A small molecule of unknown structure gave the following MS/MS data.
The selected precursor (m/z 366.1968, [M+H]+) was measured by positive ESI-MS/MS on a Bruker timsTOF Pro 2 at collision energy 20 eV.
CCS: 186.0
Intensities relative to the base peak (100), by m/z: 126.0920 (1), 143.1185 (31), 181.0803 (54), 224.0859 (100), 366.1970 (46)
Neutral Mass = 365.1885
Fragments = 224.0859 C10H14N3OS+; 181.0803 C9H13N2S+; 143.1185 C7H15N2O+
Formula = C17H27N5O2S
Name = 3-(carbamoylmethyl)-N-{2-[2-(pyrrolidin-1-yl)-1,3-thiazol-4-yl]ethyl}piperidine-1-carboxamide
Smiles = NC(=O)CC1CCCN(C(=O)NCCc2csc(N3CCCC3)n2)C1
